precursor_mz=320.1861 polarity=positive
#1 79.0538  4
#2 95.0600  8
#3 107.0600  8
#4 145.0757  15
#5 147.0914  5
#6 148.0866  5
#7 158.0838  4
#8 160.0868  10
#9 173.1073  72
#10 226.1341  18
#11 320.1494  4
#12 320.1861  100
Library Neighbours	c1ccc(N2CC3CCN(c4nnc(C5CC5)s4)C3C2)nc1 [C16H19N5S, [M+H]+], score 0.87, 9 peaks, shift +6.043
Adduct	[M+H]+
Neutral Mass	319.1797
Candidate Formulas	C18H25NO4 (+1.5 ppm), C11H22F5N5 (-2.2 ppm), C8H23F2N7O4 (+2.7 ppm), C19H21N5 (-2.7 ppm), C12H26N5O3P (+4.7 ppm); 10 CHNOPSFCl formulas within 5 ppm
Formula	C19H21N5
Fragments	226.1341 C14H16N3+; 173.1073 C11H13N2+; 160.0868 C9H10N3+; 145.0757 C9H9N2+; 95.0600 C5H7N2+
Name	1-methyl-2-[5-(pyridin-2-yl)-octahydropyrrolo[2,3-c]pyrrol-1-yl]-1H-1,3-benzodiazole
Smiles	C12CCN(c3nc4ccccc4n3C)C1CN(c1ccccn1)C2
Instrument	Orbitrap ID-X
Collision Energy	stepped or merged NCE 20/45/60
